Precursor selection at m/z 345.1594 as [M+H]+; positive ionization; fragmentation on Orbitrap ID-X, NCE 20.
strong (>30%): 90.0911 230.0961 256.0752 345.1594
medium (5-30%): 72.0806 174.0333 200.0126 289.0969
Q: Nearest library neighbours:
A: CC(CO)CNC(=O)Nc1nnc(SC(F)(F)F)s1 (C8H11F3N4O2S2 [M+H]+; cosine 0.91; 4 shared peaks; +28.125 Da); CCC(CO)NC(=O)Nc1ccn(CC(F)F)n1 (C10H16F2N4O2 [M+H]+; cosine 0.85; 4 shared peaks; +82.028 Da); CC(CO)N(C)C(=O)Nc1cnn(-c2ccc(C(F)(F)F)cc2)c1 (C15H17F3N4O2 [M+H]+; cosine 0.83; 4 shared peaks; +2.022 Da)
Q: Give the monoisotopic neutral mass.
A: 344.1518
Q: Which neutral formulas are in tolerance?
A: C14H24N4O4S (+0.9 ppm), C13H26ClFN2O5 (+2.0 ppm), C11H22F2N4O6 (+4.0 ppm); 32 CHNOPSFCl formulas within 5 ppm
Q: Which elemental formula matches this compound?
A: C14H24N4O4S
Q: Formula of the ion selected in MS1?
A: C14H25N4O4S+
Q: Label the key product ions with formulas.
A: 256.0752 C10H14N3O3S+, 230.0961 C9H16N3O2S+, 90.0911 C4H12NO+
Q: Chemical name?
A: 1-[5-(tert-butylsulfamoyl)pyridin-2-yl]-3-[(2R)-1-hydroxybutan-2-yl]urea
Q: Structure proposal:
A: CCC(CO)NC(=O)Nc1ccc(S(=O)(=O)NC(C)(C)C)cn1
